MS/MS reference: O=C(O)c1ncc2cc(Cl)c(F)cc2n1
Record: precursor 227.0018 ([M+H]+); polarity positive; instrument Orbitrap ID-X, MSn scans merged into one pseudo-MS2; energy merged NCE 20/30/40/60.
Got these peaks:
(199.0068 1.00) "C8H5ClFN2O+", (183.0118 0.39) "C8H5ClFN2+", (180.9962 0.29) "C8H3ClFN2+", (181.9915 0.19), (227.0017 0.12) "C9H5ClFN2O2+", (133.9791 0.11), (99.0103 0.07), (156.0009 0.06)
